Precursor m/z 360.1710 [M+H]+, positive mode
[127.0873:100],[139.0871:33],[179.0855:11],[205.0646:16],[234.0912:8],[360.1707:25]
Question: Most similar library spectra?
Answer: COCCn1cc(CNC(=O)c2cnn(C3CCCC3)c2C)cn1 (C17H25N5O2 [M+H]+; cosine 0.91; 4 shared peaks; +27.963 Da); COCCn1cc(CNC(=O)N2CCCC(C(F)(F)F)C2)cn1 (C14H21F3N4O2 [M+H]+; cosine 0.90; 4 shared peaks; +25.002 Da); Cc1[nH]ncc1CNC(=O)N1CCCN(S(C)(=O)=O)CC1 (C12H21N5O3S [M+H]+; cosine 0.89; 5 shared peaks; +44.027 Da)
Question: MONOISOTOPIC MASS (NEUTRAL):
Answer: 359.1627
Question: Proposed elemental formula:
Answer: C14H25N5O4S
Question: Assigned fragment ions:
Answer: 234.0912 C8H16N3O3S+; 205.0646 C7H13N2O3S+; 139.0871 C7H11N2O+; 127.0873 C6H11N2O+
Question: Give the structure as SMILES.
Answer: COCCn1cc(CNC(=O)N2CCCN(S(C)(=O)=O)CC2)cn1
Question: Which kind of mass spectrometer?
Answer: Bruker timsTOF Pro 2
Question: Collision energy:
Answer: 20 eV
Question: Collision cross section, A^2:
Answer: 174.4
